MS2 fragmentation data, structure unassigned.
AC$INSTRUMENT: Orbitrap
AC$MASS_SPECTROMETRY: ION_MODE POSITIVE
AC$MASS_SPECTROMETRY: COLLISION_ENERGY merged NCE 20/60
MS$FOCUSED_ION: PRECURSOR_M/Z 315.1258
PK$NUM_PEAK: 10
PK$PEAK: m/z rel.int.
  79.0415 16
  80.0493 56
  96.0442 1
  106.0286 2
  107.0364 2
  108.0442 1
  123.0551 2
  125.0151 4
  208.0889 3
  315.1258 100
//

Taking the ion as [M+H]+, the neutral mass is 315.1258 - 1.0073 = 314.1185 Da.
Searched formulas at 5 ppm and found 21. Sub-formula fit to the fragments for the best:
C18H19ClN2O -0.2 ppm, 100%
C17H19N2O2P +0.3 ppm, 100%
C13H16F2N4O3 -1.7 ppm, 100%
C18H19ClN2O and C17H19N2O2P explain the fragments about equally well. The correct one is C18H19ClN2O (-0.2 ppm, RDBE 10).
The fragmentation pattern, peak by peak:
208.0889 C12H15ClN+, loss of C6H5NO
125.0151 C7H6Cl+, loss of C11H14N2O; chlorobenzyl
80.0493 C5H6N+, loss of C13H14ClNO
79.0415 C5H5N+, loss of C13H15ClNO
Structural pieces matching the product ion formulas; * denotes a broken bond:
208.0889 *N1CCCCC(c2ccc(Cl)cc2)C1
125.0151 *C(*)c1ccc(Cl)cc1
80.0493 *c1ccncc1
79.0415 *c1ccncc1
These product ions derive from c1(C(=O)N2CCCCC(c3ccc(Cl)cc3)C2)ccncc1, molecular formula C18H19ClN2O.
